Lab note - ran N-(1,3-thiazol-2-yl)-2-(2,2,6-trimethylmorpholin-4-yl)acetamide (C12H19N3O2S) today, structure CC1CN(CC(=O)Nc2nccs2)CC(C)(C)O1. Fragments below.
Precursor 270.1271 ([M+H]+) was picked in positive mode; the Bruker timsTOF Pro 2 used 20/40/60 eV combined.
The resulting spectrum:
70.0657=0.03 [C4H8N+]
84.0814=0.08 [C5H10N+]
85.0891=0.03 [C5H11N+]
101.0173=0.10 [C3H5N2S+]
112.1126=0.16 [C7H14N+]
142.1230=1.00 [C8H16NO+]
170.1180=0.10 [C9H16NO2+]
198.0701=0.08 [C8H12N3OS+]
270.1276=0.44 [C12H20N3O2S+]
Ion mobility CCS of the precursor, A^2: 162.7
